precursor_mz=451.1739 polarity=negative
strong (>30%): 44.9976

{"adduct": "[M+HCOO]-", "neutral_mass": "406.1753", "candidate_formulas": "C21H22N6O3 (+0.9 ppm), C18H26ClF3N4O (+2.4 ppm), C20H35ClO2S2 (-2.5 ppm); 67 CHNOPSFCl formulas within 5 ppm", "formula": "C21H22N6O3", "groups": "amide, pyridine, piperazine, furan", "smiles": "O=C(CCCn1ncn2c(cc3occc32)c1=O)N1CCN(c2ccccn2)CC1", "name": "7-{4-OXO-4-[4-(2-PYRIDYL)PIPERAZINO]BUTYL}FURO[2',3':4,5]PYRROLO[1,2-D][1,2,4]TRIAZIN-8(7H)-ONE", "instrument": "Orbitrap ID-X", "collision_energy": "merged NCE 15/20/60"}
